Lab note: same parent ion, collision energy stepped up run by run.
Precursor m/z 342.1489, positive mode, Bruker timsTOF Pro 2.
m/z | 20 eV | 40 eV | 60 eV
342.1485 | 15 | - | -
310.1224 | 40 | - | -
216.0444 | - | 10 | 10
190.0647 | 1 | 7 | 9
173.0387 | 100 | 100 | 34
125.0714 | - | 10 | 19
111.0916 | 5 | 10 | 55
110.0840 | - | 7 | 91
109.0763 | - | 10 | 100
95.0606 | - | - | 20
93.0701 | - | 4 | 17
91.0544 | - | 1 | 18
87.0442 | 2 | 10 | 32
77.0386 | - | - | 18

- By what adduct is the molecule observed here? [M+H]+
- MS2 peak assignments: 310.1224 C14H20N3O3S+, 111.0916 C6H11N2+, 110.0840 C6H10N2+, 109.0763 C6H9N2+, 95.0606 C5H7N2+, 93.0701 C7H9+, 91.0544 C7H7+, 87.0442 C4H7O2+
- Formula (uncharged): C15H23N3O4S
- Putative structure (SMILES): COC(=O)C1C2CCC(C2)C1NS(=O)(=O)c1c(C)nn(C)c1C
